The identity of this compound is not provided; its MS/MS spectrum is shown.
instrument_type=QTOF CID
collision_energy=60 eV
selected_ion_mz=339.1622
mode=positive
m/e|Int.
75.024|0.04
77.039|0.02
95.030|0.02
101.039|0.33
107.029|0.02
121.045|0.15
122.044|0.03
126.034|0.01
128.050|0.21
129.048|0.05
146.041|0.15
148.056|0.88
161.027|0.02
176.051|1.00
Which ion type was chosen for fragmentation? [M+H]+. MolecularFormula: C19H19FN4O. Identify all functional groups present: amide, benzene ring, indole, piperidine, pyrimidine, aryl fluoride. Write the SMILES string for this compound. Cn1cc(C(=O)N2CCC(c3ccncn3)CC2)c2cc(F)ccc21.
